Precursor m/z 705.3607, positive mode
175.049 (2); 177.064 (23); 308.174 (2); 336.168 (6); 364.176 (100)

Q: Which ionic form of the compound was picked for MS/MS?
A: [2M+Na]+
Q: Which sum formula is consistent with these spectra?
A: C18H23N5O2
Q: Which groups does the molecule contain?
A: amide, benzene ring, pyrrolidine
Q: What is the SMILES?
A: Cc1ccccc1C1CCN(C(=O)c2cn(CC(=O)N(C)C)nn2)C1
Q: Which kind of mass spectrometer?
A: Bruker timsTOF Pro 2
Q: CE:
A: stepped 20/40/60 eV
Q: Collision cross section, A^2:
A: 278.6
